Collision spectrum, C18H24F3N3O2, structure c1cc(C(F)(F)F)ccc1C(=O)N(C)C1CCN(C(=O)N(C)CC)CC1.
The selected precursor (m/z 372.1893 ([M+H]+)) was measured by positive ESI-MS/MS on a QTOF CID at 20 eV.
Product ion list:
(86.0602; 47) C4H8NO+;(110.0608; 15);(169.1342; 45) C9H17N2O+;(173.0217; 14) C8H4F3O+;(254.0794; 49) C13H11F3NO+
(256.0952; 99) C13H13F3NO+;(313.1167; 100) C15H16F3N2O2+;(372.1906; 96) C18H25F3N3O2+
